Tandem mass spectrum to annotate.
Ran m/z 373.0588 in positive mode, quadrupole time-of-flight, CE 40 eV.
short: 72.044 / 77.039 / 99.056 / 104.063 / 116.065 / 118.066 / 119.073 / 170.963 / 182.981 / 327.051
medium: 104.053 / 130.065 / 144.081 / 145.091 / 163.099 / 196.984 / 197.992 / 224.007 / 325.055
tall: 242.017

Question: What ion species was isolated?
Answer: [M+H]+
Question: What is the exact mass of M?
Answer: 372.0507
Question: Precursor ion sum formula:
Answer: C15H22BrN2O2S+
Question: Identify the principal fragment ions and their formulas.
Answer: 325.055 C14H18BrN2O2+, 242.017 C10H13BrNO+, 224.007 C10H11BrN+, 197.992 C8H9BrN+, 196.984 C8H8BrN+, 163.099 C10H13NO+, 145.091 C7H15NS+, 104.053 C4H10NS+
Question: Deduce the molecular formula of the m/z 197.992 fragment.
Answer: C8H9BrN+
Question: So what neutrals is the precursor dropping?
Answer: CH4S (methanethiol) to 325.055
Question: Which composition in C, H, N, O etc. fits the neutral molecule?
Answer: C15H21BrN2O2S
Question: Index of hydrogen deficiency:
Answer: 6
Question: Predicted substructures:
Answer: amide; primary amine; thioether; benzene ring; morpholine; aryl bromide
Question: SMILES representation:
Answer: C1C(c2ccccc2Br)OCCN1C(=O)C(N)CCSC
Question: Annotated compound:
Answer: 2-amino-1-[2-(2-bromophenyl)morpholin-4-yl]-4-(methylsulfanyl)butan-1-one
